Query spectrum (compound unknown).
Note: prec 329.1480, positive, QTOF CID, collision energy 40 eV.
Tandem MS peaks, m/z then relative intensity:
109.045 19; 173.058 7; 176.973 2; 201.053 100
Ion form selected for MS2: [M+H]+
Formula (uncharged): C16H19F3N2O2
Substructures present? amide; benzene ring; pyrrolidine; trifluoromethyl
Any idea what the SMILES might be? CC1CN(C(=O)c2ccc(CCC(F)(F)F)cc2)CC1C(N)=O
Exam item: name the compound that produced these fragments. (3S,4S)-4-methyl-1-[4-(3,3,3-trifluoropropyl)benzoyl]pyrrolidine-3-carboxamide
